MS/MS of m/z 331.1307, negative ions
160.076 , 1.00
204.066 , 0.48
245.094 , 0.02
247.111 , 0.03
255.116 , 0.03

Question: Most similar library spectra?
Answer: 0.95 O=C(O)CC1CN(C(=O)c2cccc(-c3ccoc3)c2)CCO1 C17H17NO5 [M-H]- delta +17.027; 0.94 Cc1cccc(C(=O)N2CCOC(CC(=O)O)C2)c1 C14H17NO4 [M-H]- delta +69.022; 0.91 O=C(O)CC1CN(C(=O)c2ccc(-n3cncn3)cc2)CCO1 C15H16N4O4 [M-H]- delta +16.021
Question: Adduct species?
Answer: [M-H]-
Question: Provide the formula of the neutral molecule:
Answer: C17H20N2O5
Question: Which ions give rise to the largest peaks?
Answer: 255.116 C15H15N2O2-; 204.066 C11H10NO3-; 160.076 C10H10NO-
Question: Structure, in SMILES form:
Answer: c1ccc(N2CCCC2=O)cc1C(=O)N1CCOC(CC(=O)O)C1
Question: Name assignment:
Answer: 2-{4-[3-(2-oxopyrrolidin-1-yl)benzoyl]morpholin-2-yl}acetic acid
Question: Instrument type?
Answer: Bruker timsTOF Pro 2
Question: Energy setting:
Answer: 40 eV
Question: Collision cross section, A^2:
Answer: 187.0
